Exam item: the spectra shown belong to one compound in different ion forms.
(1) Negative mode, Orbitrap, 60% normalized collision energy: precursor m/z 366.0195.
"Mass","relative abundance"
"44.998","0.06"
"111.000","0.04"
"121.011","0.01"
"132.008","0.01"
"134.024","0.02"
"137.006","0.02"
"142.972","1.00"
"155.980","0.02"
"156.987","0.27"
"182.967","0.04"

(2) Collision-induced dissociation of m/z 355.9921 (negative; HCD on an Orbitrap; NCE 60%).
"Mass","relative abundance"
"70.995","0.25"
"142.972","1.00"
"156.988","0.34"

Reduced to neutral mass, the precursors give 321.0213 from 366.0195 as [M+HCOO]-, 321.0227 from 355.9921 as [M+Cl]-.
Question: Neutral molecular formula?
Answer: C15H12ClNO3S
Question: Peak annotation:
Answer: from the [M+Cl]- precursor, 156.988 C7H6ClS-
Question: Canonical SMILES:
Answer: O=C(CSc1ccc(Cl)cc1)Nc1ccc2c(c1)OCO2
Question: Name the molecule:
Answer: N-(1,3-benzodioxol-5-yl)-2-[(4-chlorophenyl)sulfanyl]acetamide
